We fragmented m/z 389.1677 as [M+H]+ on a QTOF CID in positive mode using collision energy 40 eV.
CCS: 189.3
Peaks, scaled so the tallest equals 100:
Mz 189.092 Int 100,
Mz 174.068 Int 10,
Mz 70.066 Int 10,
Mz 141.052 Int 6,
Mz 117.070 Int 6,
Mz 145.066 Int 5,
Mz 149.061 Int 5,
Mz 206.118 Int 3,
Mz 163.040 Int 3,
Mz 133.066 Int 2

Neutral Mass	388.1598
Formula	C21H22F2N2O3
Fragments	141.052 C8H7F2+, 70.066 C4H8N+
Diagnostic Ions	70.066 = pyrrolinium (proline/pyrrolidine immonium)
Smiles	O=C(NCc1ccc(C(F)F)cc1)N1CCCC1c1cccc2c1OCCO2
Name	N-{[4-(difluoromethyl)phenyl]methyl}-2-(2,3-dihydro-1,4-benzodioxin-5-yl)pyrrolidine-1-carboxamide
